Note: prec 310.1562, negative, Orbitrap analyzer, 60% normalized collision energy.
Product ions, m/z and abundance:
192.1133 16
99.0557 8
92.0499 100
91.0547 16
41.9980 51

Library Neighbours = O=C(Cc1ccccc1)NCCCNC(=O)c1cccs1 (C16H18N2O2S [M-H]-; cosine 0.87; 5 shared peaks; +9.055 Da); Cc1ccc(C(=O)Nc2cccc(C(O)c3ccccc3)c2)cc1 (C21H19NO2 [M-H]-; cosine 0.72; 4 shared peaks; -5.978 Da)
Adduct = [M-H]-
Formula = C18H21N3O2
Fragments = 192.1133 C10H14N3O-, 92.0499 C6H6N-, 91.0547 C7H7-, 41.9980 CNO-
Diagnostic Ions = 41.9980 = cyanate
Rdbe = 10
Smiles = Cc1ccc(C(=O)NCCCNC(=O)Cc2ccccc2)cn1
